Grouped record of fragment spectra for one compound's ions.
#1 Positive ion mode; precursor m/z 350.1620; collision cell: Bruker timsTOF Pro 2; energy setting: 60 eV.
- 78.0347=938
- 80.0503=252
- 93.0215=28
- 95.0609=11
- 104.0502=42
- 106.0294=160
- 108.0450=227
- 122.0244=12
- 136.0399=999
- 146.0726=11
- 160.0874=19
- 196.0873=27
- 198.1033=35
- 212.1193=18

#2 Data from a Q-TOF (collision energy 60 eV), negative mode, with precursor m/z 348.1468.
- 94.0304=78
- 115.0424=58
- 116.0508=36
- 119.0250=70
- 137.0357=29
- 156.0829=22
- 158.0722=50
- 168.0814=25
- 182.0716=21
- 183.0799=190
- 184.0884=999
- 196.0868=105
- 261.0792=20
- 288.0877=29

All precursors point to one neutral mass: 349.1547 from 350.1620 as [M+H]+; 349.1541 from 348.1468 as [M-H]-.
{"formula": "C19H19N5O2", "fragments": "from the [M-H]- precursor, 196.0868 C12H10N3-; 184.0884 C11H10N3-; 158.0722 C9H8N3-; 119.0250 C6H3N2O-; 94.0304 C5H4NO-", "smiles": "COc1ncccc1C(=O)N1CCCC1c1nc(-c2ccccc2)n[nH]1"}
